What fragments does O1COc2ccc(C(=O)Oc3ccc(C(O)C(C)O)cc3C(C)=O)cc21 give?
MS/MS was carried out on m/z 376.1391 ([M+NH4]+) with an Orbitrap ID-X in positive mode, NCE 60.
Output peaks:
43.0177;7 C2H3O+
65.0384;9 C5H5+
121.0280;7 C7H5O2+
149.0232;100 C8H5O3+
